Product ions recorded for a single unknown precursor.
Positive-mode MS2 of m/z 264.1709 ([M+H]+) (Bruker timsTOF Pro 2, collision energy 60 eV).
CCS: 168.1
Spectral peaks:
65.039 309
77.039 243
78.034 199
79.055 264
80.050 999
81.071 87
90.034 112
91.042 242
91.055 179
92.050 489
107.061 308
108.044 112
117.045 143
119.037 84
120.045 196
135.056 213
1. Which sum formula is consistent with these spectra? C14H21N3O2
2. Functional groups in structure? amide; alcohol; primary amine; pyridine
3. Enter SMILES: NCc1cc(C(=O)NC2CCCCC2CO)ccn1
